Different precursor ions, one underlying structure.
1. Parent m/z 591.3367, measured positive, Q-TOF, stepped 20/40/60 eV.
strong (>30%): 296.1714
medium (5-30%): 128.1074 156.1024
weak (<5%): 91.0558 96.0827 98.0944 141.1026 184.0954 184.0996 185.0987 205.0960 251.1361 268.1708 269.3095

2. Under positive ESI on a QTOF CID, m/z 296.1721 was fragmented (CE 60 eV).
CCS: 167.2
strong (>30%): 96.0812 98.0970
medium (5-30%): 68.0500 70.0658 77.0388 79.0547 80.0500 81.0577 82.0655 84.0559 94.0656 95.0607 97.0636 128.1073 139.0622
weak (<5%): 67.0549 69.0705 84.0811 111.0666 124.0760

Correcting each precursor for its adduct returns 295.1647 from 591.3367 as [2M+H]+; 295.1648 from 296.1721 as [M+H]+.
Formula: C13H21N5O3
Fragments: from the [2M+H]+ precursor, 296.1714 C13H22N5O3+; 156.1024 C8H14NO2+; 128.1074 C7H14NO+; 96.0827 C6H10N+
Smiles: COC1CCCCN(CC(=O)NCc2cnnn2C)C1=O
Name: 2-(3-methoxy-2-oxoazepan-1-yl)-N-[(1-methyl-1H-1,2,3-triazol-5-yl)methyl]acetamide
